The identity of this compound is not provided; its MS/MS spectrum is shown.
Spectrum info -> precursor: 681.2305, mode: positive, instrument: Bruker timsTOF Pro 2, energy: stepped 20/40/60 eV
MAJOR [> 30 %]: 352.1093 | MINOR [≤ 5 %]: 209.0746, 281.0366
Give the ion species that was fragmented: [2M+Na]+. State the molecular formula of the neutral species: C17H19N3O2S. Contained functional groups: amide, thioether, benzene ring, pyrimidine. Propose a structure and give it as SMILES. Cc1c(-c2ccccc2)[nH]c(SCC(=O)NCC2CC2)nc1=O.
